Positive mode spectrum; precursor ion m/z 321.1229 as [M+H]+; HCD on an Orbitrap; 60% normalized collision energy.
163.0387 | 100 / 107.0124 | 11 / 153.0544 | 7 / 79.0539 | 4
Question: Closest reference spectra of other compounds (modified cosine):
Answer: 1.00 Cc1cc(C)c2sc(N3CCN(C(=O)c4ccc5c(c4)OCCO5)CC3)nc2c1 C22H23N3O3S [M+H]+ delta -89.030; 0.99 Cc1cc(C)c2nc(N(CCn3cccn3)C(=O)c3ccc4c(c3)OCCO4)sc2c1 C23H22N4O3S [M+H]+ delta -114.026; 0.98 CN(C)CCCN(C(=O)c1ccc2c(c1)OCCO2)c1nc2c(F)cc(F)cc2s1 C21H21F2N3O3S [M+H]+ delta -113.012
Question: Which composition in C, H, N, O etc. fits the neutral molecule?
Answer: C19H16N2O3
Question: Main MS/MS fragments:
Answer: 163.0387 C9H7O3+; 107.0124 C6H3O2+; 79.0539 C6H7+
Question: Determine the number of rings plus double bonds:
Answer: 13
Question: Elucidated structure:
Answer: Cc1ccc2cccc(NC(=O)c3ccc4c(c3)OCCO4)c2n1
